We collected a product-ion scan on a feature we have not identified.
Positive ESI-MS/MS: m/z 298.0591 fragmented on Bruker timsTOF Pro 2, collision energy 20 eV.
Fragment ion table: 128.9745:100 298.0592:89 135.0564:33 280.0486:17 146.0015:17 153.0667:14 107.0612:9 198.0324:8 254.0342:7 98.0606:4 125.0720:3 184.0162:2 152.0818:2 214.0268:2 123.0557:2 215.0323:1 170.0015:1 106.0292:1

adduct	[M+H]+
formula	C12H12ClN3O4
smiles	O=C(NC1COCC1Oc1cn[nH]c1)c1ccoc1Cl
